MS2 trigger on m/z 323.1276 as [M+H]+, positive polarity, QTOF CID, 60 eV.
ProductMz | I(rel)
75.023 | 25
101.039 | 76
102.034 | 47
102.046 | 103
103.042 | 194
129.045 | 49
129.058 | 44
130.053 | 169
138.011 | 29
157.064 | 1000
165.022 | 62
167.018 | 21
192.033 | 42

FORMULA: C15H19ClN4O2
FRAGMENTS: 192.033 C9H7ClN3+, 129.045 C8H5N2+, 103.042 C7H5N+, 102.034 C7H4N+
GROUPS: alcohol; methoxy; tertiary amine; benzene ring; pyrrolidine; aryl chloride
SMILES: COC1CC(CO)N(Cc2ccc(Cl)cc2-n2cncn2)C1
